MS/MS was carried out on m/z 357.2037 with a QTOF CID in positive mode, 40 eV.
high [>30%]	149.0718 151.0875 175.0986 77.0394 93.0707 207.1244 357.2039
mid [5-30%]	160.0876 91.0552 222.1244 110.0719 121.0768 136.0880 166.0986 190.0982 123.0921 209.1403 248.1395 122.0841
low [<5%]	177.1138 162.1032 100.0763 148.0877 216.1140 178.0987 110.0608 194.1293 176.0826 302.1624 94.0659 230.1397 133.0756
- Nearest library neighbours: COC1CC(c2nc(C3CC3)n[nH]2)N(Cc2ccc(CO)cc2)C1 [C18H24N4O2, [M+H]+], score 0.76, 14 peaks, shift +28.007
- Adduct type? [M+H]+
- Neutral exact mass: 356.1961
- Which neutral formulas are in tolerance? C15H33FN2O2S2 (-0.9 ppm), C18H24N6O2 (+1.0 ppm), C17H34ClFO2S (+3.4 ppm), C16H23F3N6 (+7.8 ppm); 49 CHNOPSFCl formulas within 10 ppm
- What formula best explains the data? C18H24N6O2
- Annotated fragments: 207.1244 C10H15N4O+; 175.0986 C9H11N4+; 160.0876 C9H10N3+; 151.0875 C8H11N2O+; 149.0718 C8H9N2O+
- double_bond_equivalents: 10
- Compound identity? 4-[(2S,4R)-2-(3-cyclopropyl-1H-1,2,4-triazol-5-yl)-4-methoxypyrrolidine-1-carbonyl]-3-ethyl-6-methylpyridazine
- Structural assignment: CCc1nnc(C)cc1C(=O)N1CC(OC)CC1c1nc(C2CC2)n[nH]1
